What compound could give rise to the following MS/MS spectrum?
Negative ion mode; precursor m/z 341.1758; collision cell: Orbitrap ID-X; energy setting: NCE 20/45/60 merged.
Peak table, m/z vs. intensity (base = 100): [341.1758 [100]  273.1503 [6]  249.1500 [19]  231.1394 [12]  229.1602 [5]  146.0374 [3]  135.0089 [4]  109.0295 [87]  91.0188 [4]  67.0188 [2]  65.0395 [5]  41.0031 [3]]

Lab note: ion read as [M-H]-, so M = 341.1758 + 1.0073 = 342.1831 Da.
Candidate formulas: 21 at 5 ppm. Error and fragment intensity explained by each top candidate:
C21H26O4 -0.1 ppm, 100%
C16H27ClN4O2 +2.4 ppm, 97%
C15H27N4O3P +2.9 ppm, 100%
C14H23FN6O3 +4.4 ppm, 100%
Tied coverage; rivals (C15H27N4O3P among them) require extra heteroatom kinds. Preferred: C21H26O4, -0.1 ppm, RDBE 9.
With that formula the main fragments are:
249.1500 C15H21O3-, loss of C6H4O
231.1394 C15H19O2-, loss of C6H6O2
146.0374 C9H6O2-, loss of C12H19O2
135.0089 C7H3O3-, loss of C14H22O
109.0295 C6H5O2-, loss of C15H20O2
91.0188 C6H3O-, loss of C15H22O3
65.0395 C5H5-, loss of C16H20O4
41.0031 C2HO-, loss of C19H24O3
Is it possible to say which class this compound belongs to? Organic oxygen compounds / Organooxygen compounds
Assigned: Malabaricone B / C21H26O4 / O=C(CCCCCCCCc1ccc(O)cc1)c1c(O)cccc1O
